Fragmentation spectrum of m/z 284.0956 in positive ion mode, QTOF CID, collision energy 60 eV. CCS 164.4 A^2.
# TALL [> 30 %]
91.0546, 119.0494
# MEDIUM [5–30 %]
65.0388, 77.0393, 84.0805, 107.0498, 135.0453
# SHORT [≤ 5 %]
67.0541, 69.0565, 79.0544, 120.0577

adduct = [M+H]+
neutral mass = 283.0878
precursor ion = C13H18NO4S+
diagnostic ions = 91.0546 = benzyl/tropylium; 77.0393 = phenyl
formula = C13H17NO4S
rdbe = 6
smiles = O=S(=O)(NCC1CCCO1)c1ccc2c(c1)CCO2
